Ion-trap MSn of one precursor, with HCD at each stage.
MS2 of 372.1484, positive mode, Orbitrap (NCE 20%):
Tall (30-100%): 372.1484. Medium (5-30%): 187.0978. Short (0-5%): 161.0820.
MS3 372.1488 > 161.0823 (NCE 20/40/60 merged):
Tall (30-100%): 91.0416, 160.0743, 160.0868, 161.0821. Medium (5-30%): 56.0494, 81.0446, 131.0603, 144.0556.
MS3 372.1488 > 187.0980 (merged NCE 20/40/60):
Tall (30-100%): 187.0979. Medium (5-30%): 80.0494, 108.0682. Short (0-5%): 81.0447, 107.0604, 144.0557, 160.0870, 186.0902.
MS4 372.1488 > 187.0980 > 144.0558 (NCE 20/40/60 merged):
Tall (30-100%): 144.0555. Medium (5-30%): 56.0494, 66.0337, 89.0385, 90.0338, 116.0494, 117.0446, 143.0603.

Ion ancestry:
C18H22N5O2S+ -(C10H13NO2S)-> C8H9N4+
C18H22N5O2S+ -(C8H11NO2S)-> C10H11N4+ -(C2H5N)-> C8H6N3+
What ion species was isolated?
[M+H]+
Assigned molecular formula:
C18H21N5O2S
Can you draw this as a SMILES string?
Cc1ccc(C)c(S(=O)(=O)NCCNc2ccc(-n3cccc3)nn2)c1
